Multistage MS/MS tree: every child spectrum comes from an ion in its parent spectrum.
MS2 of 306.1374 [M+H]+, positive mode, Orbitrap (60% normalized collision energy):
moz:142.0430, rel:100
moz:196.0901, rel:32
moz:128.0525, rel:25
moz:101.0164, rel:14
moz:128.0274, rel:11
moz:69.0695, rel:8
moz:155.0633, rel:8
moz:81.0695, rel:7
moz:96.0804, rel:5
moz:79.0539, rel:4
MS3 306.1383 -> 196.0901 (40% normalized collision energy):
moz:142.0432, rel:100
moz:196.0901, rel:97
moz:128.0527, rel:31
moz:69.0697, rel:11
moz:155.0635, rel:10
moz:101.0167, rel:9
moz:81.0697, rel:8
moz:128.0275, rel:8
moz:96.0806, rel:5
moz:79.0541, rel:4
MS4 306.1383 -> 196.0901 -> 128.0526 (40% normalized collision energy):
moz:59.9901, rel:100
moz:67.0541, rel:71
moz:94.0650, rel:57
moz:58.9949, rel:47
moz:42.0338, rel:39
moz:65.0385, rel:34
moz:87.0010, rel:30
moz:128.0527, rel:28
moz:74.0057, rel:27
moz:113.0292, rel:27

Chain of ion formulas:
C14H20N5OS+ -(C5H6N2O)-> C9H14N3S+
Q: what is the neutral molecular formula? C14H19N5OS
Connectivity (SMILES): Cc1cnc(OCC2CCCN(c3nc(C)ns3)C2)nc1
